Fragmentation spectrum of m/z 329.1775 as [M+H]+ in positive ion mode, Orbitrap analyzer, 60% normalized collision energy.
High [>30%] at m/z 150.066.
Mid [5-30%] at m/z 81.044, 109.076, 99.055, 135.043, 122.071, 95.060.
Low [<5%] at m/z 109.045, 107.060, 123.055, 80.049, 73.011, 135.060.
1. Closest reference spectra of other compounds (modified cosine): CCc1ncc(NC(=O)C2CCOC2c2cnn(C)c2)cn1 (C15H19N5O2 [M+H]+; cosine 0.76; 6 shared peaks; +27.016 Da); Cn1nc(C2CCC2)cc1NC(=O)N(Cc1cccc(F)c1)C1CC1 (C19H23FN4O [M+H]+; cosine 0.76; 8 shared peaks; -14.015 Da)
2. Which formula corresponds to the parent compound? C18H21FN4O
3. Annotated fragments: 150.066 C7H8N3O+, 109.076 C6H9N2+, 81.044 C4H5N2+
4. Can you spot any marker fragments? 109.045 = fluorobenzyl
5. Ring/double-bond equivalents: 10
6. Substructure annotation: urea, benzene ring, pyrrolidine, pyrimidine, aryl fluoride
7. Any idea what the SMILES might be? C(c1ccc(F)cc1)C1CCN(C(=O)Nc2cnc(CC)nc2)C1
